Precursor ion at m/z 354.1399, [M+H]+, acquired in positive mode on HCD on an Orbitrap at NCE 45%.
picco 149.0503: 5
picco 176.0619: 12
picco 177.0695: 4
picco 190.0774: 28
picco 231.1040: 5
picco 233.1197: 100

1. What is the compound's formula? C15H20FN5O2S
2. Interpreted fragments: 233.1197 C12H14FN4+, 231.1040 C12H12FN4+, 190.0774 C10H9FN3+, 177.0695 C6H13N2O2S+, 176.0619 C9H7FN3+, 149.0503 C8H6FN2+
3. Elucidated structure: CC(C)NS(=O)(=O)N1CCN(c2ncnc3c(F)cccc23)CC1
